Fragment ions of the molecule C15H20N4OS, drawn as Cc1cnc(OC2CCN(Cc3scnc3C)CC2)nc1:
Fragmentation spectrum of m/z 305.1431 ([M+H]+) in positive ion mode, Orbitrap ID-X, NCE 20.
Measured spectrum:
large:
111.0552 [C5H7N2O+]	112.0215 [C5H6NS+]	195.0952 [C10H15N2S+]	222.0698	305.1433 [C15H21N4OS+]
medium:
82.0650 [C5H8N+]	84.0806 [C5H10N+]
small:
188.0525	194.1292 [C10H16N3O+]	205.0792
